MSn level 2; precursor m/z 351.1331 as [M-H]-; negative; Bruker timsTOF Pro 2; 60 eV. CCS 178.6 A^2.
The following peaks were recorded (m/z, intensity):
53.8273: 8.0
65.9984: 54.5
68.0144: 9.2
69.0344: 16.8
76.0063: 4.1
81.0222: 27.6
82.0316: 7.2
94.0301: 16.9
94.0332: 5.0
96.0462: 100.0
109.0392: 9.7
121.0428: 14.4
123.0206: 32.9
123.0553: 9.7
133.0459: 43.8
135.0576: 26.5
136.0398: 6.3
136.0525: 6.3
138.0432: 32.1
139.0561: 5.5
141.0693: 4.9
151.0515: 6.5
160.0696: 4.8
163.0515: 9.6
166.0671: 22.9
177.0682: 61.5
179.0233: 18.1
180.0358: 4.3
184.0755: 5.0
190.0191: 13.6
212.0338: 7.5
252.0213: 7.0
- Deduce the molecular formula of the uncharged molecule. C18H19F3N2O2
- functional_groups: amide, benzene ring, trifluoromethyl
- Structure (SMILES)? Cc1noc(C)c1C(=O)NC1CCCC1c1ccccc1C(F)(F)F
- What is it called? 3,5-dimethyl-N-{2-[2-(trifluoromethyl)phenyl]cyclopentyl}-1,2-oxazole-4-carboxamide
